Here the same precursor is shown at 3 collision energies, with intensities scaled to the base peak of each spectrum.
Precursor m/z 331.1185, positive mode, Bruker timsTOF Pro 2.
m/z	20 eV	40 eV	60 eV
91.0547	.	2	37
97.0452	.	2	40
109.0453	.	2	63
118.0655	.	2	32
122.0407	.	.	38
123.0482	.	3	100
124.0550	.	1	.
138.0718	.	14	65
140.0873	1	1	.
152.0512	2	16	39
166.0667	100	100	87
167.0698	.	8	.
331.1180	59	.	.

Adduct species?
[M+H]+
Determine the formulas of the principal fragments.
166.0667 C9H9FNO+; 152.0512 C8H7FNO+; 138.0718 C8H9FN+; 118.0655 C8H8N+; 109.0453 C7H6F+; 97.0452 C6H6F+
Provide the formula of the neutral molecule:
C14H14F4N4O
Molecular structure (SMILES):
CN(C)c1ccc(C(=O)Nc2cnn(CC(F)(F)F)c2)cc1F
